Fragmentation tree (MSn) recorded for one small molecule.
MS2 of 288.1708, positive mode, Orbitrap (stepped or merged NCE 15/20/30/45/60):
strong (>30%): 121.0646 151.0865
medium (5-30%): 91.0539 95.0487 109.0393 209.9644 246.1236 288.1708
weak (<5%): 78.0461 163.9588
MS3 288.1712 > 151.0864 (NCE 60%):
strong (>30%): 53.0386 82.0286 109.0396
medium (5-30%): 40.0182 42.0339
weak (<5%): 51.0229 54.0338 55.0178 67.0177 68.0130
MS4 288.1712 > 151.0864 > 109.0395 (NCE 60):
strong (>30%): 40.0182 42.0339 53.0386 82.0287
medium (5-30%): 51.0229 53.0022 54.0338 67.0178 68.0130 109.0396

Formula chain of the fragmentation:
C16H22N3O2+ -(C8H11NO)-> C8H11N2O+ -(C3H6)-> C5H5N2O+
adduct: [M+H]+
formula: C16H21N3O2
smiles: COc1ccc(CNC(=O)c2cnn(C(C)C)c2C)cc1
